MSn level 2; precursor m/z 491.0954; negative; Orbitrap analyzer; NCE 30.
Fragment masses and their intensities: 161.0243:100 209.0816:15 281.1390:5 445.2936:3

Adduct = [M+Cl]-
Formula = C20H24O12
Groups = alcohol; glycoside; benzene ring
Smiles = O=c1ccc2ccc(OC3OC(COC4OCC(O)C(O)C4O)C(O)C(O)C3O)cc2o1
Reported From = Stellera chamaejasme
